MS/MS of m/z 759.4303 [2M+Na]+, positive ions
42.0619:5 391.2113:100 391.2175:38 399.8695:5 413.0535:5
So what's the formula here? C21H28N4O2. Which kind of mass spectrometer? Bruker timsTOF Pro 2. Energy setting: 20 eV. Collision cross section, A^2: 281.8.
